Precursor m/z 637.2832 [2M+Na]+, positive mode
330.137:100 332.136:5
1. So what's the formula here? C14H21N5OS
2. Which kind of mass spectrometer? Bruker timsTOF Pro 2
3. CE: 20 eV
4. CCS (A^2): 262.9
